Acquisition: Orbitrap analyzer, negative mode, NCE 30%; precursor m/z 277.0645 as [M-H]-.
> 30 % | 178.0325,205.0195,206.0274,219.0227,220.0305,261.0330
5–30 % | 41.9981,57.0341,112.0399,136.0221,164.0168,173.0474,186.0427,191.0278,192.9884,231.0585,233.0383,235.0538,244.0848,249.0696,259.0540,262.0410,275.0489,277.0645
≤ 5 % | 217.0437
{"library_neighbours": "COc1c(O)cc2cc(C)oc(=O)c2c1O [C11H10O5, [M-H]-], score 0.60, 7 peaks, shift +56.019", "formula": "C13H14N2O3S", "rdbe": "8", "smiles": "CC1(O)CN(C(=O)c2ccc3c(c2)NC(=O)CS3)C1"}
